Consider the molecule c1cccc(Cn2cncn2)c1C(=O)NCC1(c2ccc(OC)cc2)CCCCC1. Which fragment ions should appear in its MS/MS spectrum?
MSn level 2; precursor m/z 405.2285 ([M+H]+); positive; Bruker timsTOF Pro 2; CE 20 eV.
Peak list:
121.0652 2 <C8H9O+> | 134.0607 19 <C8H8NO+> | 186.0668 6 <C10H8N3O+> | 336.1965 100 <C22H26NO2+> | 405.2289 63 <C24H29N4O2+>
Ion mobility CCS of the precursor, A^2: 192.7
